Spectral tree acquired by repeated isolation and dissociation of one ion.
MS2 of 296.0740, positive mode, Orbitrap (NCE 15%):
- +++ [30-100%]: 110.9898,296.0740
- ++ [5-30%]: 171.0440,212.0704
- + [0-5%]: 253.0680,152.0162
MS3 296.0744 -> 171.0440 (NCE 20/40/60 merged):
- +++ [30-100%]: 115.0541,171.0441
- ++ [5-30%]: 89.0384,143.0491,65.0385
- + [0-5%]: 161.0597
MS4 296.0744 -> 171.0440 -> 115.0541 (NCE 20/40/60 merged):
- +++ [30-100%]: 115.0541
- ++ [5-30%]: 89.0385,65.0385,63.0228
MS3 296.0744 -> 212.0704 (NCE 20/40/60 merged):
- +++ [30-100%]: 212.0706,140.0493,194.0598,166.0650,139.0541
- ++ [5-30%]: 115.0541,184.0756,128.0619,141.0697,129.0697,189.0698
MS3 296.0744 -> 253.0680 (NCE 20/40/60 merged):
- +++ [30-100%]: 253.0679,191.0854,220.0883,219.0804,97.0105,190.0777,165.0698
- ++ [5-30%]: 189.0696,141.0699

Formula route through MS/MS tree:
C17H14NO2S+ -(C6H7NS)-> C11H7O2+ -(C2O2)-> C9H7+
C17H14NO2S+ -(C4H4S)-> C13H10NO2+
C17H14NO2S+ -(CHNO)-> C16H13OS+
Q: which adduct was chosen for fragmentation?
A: [M+H-H2O]+
Q: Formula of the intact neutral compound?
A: C17H15NO3S
Q: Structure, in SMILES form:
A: O=C(NCC(O)c1ccc(-c2ccco2)cc1)c1cccs1
